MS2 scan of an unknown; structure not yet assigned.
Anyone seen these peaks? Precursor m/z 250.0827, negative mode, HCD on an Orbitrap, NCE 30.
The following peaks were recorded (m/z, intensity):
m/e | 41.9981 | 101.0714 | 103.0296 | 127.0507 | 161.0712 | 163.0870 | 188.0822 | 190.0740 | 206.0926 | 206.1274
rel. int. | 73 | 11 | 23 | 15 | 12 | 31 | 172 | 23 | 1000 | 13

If [M-H]- is correct, the neutral compound is 250.0827 + 1.0073 = 251.0900 Da.
7 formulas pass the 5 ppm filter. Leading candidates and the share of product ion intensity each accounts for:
C6H14ClN7O2 +0.9 ppm, 7%
C9H15F2N3OS -1.6 ppm, 8%
C11H13N3O4 -2.5 ppm, 99%
C11H16ClF2NO +4.5 ppm, 5%
Annotation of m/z 206.0926 as C10H12N3O2- requires C11H13N3O4; C9H15F2N3OS cannot supply it.
C11H13N3O4 was retained as the molecular formula: -2.5 ppm, RDBE 7, best fragment agreement.
Product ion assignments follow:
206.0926 C10H12N3O2-, loss of carbon dioxide (CO2)
188.0822 C10H10N3O-, loss of CH2O3
163.0870 C9H11N2O-, loss of C2HNO3
41.9981 CNO-, loss of C10H12N2O3; cyanate
Everything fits CC(C)(NC(=O)c1ccc(C(=O)O)cn1)C(N)=O, a C11H13N3O4 molecule.
